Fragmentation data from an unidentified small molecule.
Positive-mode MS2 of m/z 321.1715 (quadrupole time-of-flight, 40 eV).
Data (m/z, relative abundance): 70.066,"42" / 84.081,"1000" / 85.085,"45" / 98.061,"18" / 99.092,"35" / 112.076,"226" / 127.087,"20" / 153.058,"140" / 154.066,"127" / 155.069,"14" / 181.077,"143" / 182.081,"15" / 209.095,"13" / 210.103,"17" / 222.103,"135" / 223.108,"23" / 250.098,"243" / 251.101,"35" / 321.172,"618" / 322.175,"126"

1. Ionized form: [M+H]+
2. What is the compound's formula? C19H20N4O
3. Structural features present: amide, benzene ring, pyrrolidine
4. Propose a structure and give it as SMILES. Cc1nc(-c2ccc3ccccc3c2)n(CC(=O)N2CCCC2)n1
